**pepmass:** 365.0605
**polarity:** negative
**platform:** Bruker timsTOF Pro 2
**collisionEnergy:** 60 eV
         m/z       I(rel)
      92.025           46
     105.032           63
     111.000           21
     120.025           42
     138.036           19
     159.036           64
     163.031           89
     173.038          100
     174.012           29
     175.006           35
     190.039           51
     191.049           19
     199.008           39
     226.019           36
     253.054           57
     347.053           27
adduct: [M-H]-
formula: C19H12ClFN4O
smiles: O=C(Nc1c(-c2ccc(F)cc2)nc2ncccn12)c1ccc(Cl)cc1
